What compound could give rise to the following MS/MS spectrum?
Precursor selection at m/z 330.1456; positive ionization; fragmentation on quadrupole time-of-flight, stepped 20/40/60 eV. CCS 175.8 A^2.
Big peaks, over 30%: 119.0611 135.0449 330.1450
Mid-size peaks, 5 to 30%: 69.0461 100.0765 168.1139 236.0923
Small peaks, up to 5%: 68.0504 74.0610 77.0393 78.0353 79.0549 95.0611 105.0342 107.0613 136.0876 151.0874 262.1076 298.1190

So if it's [M+H]+, the molecule itself is 330.1456 - 1.0073 = 329.1383 Da.
Filtering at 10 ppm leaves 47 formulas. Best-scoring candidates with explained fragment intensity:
C17H19N3O4 +2.3 ppm, 100%
C12H20ClN7O2 +4.9 ppm, 100%
C11H20N7O3P +5.5 ppm, 100%
C10H16FN9O3 +7.0 ppm, 100%
Result: C17H19N3O4 (+2.3 ppm, RDBE 10). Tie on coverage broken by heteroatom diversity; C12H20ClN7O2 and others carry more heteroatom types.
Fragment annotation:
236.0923 C12H14NO4+, loss of C5H6N2
168.1139 C8H14N3O+, loss of C9H6O3
135.0449 C8H7O2+, loss of C9H13N3O2; methylenedioxybenzyl or methoxybenzoyl
119.0611 C7H7N2+, loss of C10H13NO4
100.0765 C5H10NO+, loss of C12H10N2O3
95.0611 C5H7N2+, loss of C12H13NO4
78.0353 C5H4N+, loss of C12H16N2O4
77.0393 C6H5+, loss of C11H15N3O4; phenyl
69.0461 C3H5N2+, loss of C14H15NO4
Give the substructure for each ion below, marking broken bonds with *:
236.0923 *C(CN(*)C(=O)Cc1ccc2c(c1)OCO2)OC
168.1139 *N1CC(OC)CC1c1ncc[nH]1
135.0449 *Cc1ccc2c(c1)OCO2
100.0765 *C1CC(OC)CN1*
Candidate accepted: c1c(CC(=O)N2CC(OC)CC2c2ncc[nH]2)ccc2c1OCO2, C17H19N3O4.
